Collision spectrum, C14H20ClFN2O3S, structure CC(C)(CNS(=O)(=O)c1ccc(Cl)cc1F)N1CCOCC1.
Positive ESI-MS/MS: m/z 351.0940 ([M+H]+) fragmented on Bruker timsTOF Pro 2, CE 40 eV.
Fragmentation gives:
{70.067  4 | 88.077  37 | 128.991  14 | 144.986  30 | 156.997  8 | 176.958  15 | 192.953  100 | 194.968  13 | 264.027  12}
CCS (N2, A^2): 174.5
